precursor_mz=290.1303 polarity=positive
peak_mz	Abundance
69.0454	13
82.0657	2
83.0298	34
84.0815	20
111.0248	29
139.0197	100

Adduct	[M+H]+
Formula	C15H16FN3O2
Precursor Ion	C15H17FN3O2+
Diagnostic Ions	84.0815 = tetrahydropyridinium (piperidine type)
Groups	amide, phenol, benzene ring, piperidine, imidazole, aryl fluoride
Smiles	O=C(c1ccc(F)cc1O)N1CCC(n2ccnc2)CC1
Name	5-fluoro-2-[4-(1H-imidazol-1-yl)piperidine-1-carbonyl]phenol
Instrument	Bruker timsTOF Pro 2
Collision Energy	60 eV
Ccs	164.5
